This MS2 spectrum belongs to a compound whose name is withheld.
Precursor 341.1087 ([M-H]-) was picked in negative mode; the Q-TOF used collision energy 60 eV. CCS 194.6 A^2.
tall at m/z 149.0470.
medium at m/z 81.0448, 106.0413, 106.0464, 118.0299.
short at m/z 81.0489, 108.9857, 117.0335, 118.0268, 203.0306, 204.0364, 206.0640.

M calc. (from [M-H]-): 341.1087 + 1.0073 = 342.1160 Da
80 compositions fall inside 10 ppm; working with C17H18N4O2S (+2.7 ppm; RDBE 11).
Fragment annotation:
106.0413 C5H4N3-, loss of C12H13NO2S
81.0448 C4H5N2-, loss of C13H12N2O2S
Putative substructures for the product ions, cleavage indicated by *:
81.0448 *c1cnn(C)c1
Hence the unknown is CCOc1ccc(-c2nc(NC(=O)c3cnn(C)c3)sc2C)cc1, corresponding to C17H18N4O2S.
